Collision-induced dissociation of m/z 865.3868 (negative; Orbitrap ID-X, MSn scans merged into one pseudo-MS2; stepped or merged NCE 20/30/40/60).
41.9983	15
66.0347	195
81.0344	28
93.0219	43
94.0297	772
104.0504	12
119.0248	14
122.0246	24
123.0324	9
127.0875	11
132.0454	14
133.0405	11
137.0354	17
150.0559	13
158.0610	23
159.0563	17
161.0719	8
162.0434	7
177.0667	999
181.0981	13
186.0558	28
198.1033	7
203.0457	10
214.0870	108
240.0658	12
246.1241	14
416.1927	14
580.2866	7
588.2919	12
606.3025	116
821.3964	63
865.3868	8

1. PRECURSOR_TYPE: [M-H]-
2. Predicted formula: C45H54N8O10
3. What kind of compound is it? Organic acids and derivatives > Peptidomimetics > Depsipeptides
4. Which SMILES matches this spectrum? CCC1NC(=O)C(NC(=O)c2ncccc2O)C(C)OC(=O)C(c2ccccc2)NC(=O)C2CC(=O)CCN2C(=O)C(Cc2ccc(N(C)C)cc2)N(C)C(=O)C2CCCN2C1=O
5. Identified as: Pristinamycin IA
